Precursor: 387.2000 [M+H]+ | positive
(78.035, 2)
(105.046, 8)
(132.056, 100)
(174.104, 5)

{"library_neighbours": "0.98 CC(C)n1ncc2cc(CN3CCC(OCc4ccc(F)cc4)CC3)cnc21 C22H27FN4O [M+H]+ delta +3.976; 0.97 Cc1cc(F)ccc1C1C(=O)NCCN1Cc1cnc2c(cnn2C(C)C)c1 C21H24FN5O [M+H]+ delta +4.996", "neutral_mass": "386.1918", "formula": "C21H24F2N4O", "fragments": "132.056 C7H6N3+", "rdbe": "11", "smiles": "CC(C)n1ncc2cc(CN3CCC(Oc4ccc(F)cc4F)CC3)cnc21", "instrument": "Bruker timsTOF Pro 2", "collision_energy": "60 eV", "ccs": "201.5"}
